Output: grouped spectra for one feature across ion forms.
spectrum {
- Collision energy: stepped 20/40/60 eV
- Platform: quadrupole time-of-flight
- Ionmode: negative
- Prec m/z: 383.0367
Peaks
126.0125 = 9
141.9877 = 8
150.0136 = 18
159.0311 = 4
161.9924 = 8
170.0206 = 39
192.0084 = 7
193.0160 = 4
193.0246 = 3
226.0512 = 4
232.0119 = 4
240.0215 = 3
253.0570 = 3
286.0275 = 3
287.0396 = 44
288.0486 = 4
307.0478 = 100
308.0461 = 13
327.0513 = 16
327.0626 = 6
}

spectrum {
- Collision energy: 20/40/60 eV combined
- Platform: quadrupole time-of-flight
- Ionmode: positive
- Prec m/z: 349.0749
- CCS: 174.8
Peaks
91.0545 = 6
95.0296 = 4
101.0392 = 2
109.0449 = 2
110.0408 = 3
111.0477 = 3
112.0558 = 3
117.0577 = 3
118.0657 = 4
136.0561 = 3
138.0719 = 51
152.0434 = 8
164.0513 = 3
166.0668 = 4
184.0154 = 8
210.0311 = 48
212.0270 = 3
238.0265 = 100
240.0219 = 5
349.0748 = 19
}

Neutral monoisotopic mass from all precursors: 348.0673 from 383.0367 as [M+Cl]-; 348.0676 from 349.0749 as [M+H]+.
{"formula": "C13H12F4N4OS", "fragments": "from the [M+Cl]- precursor, 327.0513 C13H10F3N4OS-, 307.0478 C13H9F2N4OS-, 287.0396 C13H8FN4OS-, 253.0570 C10H10FN4OS-, 150.0136 C6H4N3S-", "smiles": "CC(Sc1nncn1CC(F)(F)F)C(=O)Nc1cccc(F)c1", "name": "N-(3-fluorophenyl)-2-{[4-(2,2,2-trifluoroethyl)-4H-1,2,4-triazol-3-yl]sulfanyl}propanamide"}
